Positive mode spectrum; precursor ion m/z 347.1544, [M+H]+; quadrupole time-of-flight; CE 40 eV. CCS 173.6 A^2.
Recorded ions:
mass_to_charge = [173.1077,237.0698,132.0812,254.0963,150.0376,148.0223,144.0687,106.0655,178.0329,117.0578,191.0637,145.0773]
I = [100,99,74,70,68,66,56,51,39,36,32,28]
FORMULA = C17H22N4O2S
RDBE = 9
SMILES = NS(=O)(=O)c1ccccc1N1CCN(CCc2ccncc2)CC1
